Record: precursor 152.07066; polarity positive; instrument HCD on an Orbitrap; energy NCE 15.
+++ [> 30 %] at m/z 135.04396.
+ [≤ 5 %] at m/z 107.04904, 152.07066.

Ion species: [M+H]+. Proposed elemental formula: C8H9NO2. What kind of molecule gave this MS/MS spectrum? Benzenoids > Benzene and substituted derivatives > Benzoic acids and derivatives. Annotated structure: NCc1ccc(C(=O)O)cc1. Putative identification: 4-(Aminomethyl)benzoic acid.
